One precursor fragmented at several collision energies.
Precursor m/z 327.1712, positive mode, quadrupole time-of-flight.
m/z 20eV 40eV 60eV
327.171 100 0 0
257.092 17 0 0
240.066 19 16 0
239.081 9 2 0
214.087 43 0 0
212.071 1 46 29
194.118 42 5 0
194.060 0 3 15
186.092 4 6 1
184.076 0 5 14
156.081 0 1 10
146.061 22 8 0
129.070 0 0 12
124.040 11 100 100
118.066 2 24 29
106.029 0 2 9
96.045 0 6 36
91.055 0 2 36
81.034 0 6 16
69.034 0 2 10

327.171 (C19H23N2O3+) rules the low-energy spectrum, and 124.040 (C6H6NO2+) rules the high-energy one.
Determine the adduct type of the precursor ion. [M+H]+
Best-fit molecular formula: C19H22N2O3
Proposed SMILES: CC(C)C(C)NC(=O)c1occc1CN1C(=O)Cc2ccccc21
Name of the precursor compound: N-(3-methylbutan-2-yl)-3-[(2-oxo-2,3-dihydro-1H-indol-1-yl)methyl]furan-2-carboxamide
